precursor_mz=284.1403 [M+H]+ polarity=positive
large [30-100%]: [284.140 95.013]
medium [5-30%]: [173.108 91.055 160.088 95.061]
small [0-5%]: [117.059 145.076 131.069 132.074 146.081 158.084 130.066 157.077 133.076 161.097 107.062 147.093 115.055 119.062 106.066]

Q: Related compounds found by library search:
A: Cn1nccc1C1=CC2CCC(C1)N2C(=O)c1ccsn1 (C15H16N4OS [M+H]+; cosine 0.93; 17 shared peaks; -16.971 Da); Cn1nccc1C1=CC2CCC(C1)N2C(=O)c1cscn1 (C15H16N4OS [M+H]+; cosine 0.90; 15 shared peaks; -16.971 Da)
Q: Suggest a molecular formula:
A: C16H17N3O2
Q: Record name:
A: 8-(furan-2-carbonyl)-3-(1-methyl-1H-pyrazol-5-yl)-8-azabicyclo[3.2.1]oct-2-ene
Q: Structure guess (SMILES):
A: Cn1nccc1C1=CC2CCC(C1)N2C(=O)c1ccco1
Q: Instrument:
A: Bruker timsTOF Pro 2
Q: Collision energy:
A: 20/40/60 eV combined
Q: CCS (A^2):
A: 168.4
